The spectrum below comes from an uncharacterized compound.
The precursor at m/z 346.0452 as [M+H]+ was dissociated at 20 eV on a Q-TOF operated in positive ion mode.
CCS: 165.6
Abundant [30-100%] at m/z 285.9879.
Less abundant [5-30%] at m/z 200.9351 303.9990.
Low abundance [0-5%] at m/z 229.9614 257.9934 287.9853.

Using [M+H]+, the arithmetic 346.0452 - 1.0073 gives 345.0379 Da for M.
Allowing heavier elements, C14H17BrFNO3 fits at +1.0 ppm (RDBE 6).
Fragment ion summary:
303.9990 C11H12BrFNO3+, loss of propene (C3H6)
285.9879 C11H10BrFNO2+, loss of C3H8O
229.9614 C8H6BrFNO+, loss of C6H12O2
200.9351 C7H3BrFO+, loss of C7H15NO2
Substructures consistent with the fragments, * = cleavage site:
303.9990 *OC(=O)C(C)CNC(=O)c1c(F)cccc1Br
285.9879 *C(=O)C(C)CNC(=O)c1c(F)cccc1Br
229.9614 *CNC(=O)c1c(F)cccc1Br
200.9351 *C(=O)c1c(F)cccc1Br
Best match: CC(C)OC(=O)C(C)CNC(=O)c1c(F)cccc1Br [C14H17BrFNO3]
